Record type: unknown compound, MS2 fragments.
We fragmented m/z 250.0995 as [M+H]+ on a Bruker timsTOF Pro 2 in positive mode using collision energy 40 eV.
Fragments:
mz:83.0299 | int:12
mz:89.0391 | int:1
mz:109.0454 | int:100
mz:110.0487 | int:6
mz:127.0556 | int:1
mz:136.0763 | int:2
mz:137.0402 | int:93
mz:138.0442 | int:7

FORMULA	C12H12FN3O2
NAME	4-fluoro-3-methyl-N-[(5-methyl-1,2,4-oxadiazol-3-yl)methyl]benzamide
SMILES	c1cc(F)c(C)cc1C(=O)NCc1noc(C)n1
